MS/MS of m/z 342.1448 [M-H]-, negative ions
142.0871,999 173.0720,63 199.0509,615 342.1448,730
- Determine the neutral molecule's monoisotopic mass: 343.1532
- Suggest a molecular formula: C18H21N3O4
- State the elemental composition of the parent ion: C18H20N3O4-
- Assign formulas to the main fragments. 199.0509 C11H7N2O2-; 173.0720 C10H9N2O-; 142.0871 C7H12NO2-
- Give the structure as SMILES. CC1CC(C(=O)O)CN(C(=O)Cc2nn(C)c(=O)c3ccccc23)C1
- Instrument: Bruker timsTOF Pro 2
- Energy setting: 20 eV
- Collision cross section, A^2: 193.4
